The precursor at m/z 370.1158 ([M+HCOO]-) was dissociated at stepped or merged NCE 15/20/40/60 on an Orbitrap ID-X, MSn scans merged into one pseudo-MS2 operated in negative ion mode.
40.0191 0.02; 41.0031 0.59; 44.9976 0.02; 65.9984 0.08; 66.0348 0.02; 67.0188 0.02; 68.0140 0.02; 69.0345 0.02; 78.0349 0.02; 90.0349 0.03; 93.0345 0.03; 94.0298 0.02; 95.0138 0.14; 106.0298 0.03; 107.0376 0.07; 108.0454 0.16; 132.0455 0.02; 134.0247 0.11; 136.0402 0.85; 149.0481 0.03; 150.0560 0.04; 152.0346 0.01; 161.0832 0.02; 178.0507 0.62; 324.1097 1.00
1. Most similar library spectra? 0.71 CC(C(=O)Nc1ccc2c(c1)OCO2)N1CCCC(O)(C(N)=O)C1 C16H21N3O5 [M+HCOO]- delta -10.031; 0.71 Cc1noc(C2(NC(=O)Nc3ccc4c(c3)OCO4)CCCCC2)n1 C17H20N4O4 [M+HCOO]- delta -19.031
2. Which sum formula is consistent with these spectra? C16H15N5O3
3. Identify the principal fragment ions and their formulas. 324.1097 C16H14N5O3-, 178.0507 C9H8NO3-, 136.0402 C7H6NO2-
4. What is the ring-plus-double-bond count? 12
5. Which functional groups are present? amide; benzene ring; imidazole
6. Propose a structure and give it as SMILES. C1Oc2ccc(NC(=O)CCNc3cnc4cnccn34)cc2O1
7. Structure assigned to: N-(2H-1,3-BENZODIOXOL-5-YL)-3-({IMIDAZO[1,2-A]PYRAZIN-3-YL}AMINO)PROPANAMIDE
